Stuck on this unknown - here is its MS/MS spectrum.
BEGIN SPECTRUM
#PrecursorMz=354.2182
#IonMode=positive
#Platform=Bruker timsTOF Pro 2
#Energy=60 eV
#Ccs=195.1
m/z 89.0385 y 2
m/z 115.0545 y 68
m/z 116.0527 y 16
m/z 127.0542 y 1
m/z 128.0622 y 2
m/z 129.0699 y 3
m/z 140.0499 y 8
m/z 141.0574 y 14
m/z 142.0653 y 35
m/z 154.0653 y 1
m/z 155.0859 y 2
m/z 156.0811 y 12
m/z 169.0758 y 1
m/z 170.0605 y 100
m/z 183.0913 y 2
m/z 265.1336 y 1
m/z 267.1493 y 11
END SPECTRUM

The [M+H]+ assignment implies a neutral mass of 354.2182 - 1.0073 = 353.2109 Da.
How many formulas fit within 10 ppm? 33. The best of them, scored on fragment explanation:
C14H27N9S -0.3 ppm, 56%
C12H29FN7O2P +1.4 ppm, 69%
C21H27N3O2 +1.7 ppm, 94%
C16H28ClN7 +4.1 ppm, 67%
C17H23N9 +9.3 ppm, 58%
Chosen: C21H27N3O2. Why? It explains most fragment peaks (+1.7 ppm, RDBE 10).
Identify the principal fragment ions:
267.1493 C17H19N2O+, loss of morpholine (C4H9NO)
170.0605 C11H8NO+, loss of C10H20N2O
156.0811 C11H10N+, loss of C10H18N2O2
142.0653 C10H8N+, loss of C11H20N2O2
141.0574 C10H7N+, loss of C11H21N2O2
140.0499 C10H6N+, loss of C11H22N2O2
115.0545 C9H7+, loss of C12H21N3O2
Observed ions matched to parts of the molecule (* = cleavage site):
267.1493 *CC1CCCCN1C(=O)c1ccc(C2(C#N)CC2)cc1
170.0605 *C(=O)c1ccc(C2(C#N)CC2)cc1
142.0653 *c1ccc(C2(C#N)CC2)cc1
141.0574 *c1ccc(C2(C#N)CC2)cc1
In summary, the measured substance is O=C(c1ccc(C2(C#N)CC2)cc1)N1CCCCC1CN1CCOCC1, of composition C21H27N3O2.
